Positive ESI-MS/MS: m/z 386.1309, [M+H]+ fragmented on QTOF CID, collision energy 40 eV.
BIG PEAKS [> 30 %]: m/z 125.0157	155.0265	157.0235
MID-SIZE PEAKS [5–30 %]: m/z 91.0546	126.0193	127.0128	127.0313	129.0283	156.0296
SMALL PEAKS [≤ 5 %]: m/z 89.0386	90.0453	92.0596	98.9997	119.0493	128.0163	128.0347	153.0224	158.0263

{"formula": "C17H24ClN3O3S", "smiles": "n1c(C)c(S(=O)(=O)N(CC)CC)c(C)n1Cc1c(Cl)cccc1OC"}
